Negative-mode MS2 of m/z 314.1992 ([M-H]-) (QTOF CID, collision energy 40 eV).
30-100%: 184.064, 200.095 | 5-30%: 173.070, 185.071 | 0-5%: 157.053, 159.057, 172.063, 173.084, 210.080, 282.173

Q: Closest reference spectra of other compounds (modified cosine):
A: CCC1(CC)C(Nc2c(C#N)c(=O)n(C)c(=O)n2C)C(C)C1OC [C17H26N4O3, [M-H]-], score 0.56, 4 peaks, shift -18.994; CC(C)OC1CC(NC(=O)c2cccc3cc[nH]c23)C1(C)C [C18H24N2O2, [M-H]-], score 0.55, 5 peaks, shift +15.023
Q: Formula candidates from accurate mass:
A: C17H25N5O (+1.8 ppm), C17H33NS2 (+3.3 ppm), C15H30N3O2P (-3.4 ppm), C16H30ClN3O (-4.0 ppm), C11H27F2N5O3 (-5.5 ppm); 10 CHNOPSFCl formulas within 10 ppm
Q: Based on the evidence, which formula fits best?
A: C17H25N5O
Q: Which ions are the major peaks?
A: 200.095 C10H10N5-, 184.064 C9H6N5-
Q: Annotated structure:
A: CCC1(CC)C(OC)CC1N(C)c1ncnc2nc(N)ccc12
